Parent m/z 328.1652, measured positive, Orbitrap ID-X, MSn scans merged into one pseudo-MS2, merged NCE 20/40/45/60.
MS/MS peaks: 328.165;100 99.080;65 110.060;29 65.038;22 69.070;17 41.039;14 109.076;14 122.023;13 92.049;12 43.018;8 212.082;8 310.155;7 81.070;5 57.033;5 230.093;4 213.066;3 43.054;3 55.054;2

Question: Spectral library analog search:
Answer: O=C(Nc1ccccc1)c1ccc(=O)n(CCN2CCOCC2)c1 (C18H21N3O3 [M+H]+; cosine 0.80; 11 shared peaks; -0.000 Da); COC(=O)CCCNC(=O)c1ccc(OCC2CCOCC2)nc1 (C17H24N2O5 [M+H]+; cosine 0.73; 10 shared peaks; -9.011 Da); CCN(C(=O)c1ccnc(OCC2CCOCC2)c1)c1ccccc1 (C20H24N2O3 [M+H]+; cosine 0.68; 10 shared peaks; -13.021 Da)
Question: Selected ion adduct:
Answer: [M+H]+
Question: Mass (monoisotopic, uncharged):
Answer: 327.1583
Question: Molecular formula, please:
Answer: C18H21N3O3
Question: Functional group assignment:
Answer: amide; pyridine
Question: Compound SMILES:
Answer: Cc1cccc(NC(=O)c2ccc(OCC3CCOCC3)nc2)n1
